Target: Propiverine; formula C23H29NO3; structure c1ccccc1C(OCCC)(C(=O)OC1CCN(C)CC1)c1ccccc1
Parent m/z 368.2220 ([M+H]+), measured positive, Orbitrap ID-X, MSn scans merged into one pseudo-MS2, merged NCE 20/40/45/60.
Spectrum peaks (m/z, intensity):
**+++, >30%** 116.107 [C6H14NO+], 98.096 [C6H12N+], 105.033, 96.081 [C6H10N+], 368.221 [C23H30NO3+], 44.049 [C2H6N+], 95.049 [C6H7O+]
**++, 5-30%** 183.080 [C13H11O+], 51.023 [C4H3+], 167.085 [C13H11+], 158.153, 114.091 [C6H12NO+], 70.065 [C4H8N+], 77.038 [C6H5+], 308.165 [C20H22NO2+], 42.034 [C2H4N+]
